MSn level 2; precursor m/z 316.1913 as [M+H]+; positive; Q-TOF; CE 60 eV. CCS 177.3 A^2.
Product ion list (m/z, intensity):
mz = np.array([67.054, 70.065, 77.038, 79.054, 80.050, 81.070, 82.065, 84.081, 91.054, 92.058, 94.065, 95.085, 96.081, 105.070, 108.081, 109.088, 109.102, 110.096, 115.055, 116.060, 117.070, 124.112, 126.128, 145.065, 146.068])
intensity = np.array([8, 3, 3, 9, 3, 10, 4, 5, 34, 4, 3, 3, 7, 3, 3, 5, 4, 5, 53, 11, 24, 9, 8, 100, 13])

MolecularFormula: C19H25NO3
Give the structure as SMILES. Cc1ccc2c(CC(=O)N3CCC(O)CC(C)(C)C3)coc2c1
